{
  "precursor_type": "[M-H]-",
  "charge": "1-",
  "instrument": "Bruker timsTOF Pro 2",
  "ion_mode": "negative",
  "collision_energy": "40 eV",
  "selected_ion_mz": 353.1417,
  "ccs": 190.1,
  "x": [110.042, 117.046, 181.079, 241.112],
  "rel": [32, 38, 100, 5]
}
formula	C19H19FN4O2
fragments	181.079 C9H10FN2O-, 117.046 C7H5N2-, 110.042 C6H5FN-
smiles	c1ccc(NC(=O)CCN(C)CC(=O)Nc2cccc(F)c2)c(C#N)c1
